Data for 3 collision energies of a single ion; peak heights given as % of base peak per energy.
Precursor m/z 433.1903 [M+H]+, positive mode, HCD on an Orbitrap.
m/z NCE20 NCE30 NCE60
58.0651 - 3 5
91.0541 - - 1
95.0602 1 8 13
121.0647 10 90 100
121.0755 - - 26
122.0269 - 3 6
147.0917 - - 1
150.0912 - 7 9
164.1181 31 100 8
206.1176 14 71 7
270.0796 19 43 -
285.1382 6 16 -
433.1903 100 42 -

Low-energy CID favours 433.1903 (C21H29N4O4S+), whereas high-energy CID favours 121.0647 (C8H9O+).
From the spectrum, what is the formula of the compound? C21H28N4O4S. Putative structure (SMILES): COc1ccc(CC(=O)NCCCS(=O)(=O)N2CCN(c3ccccn3)CC2)cc1.
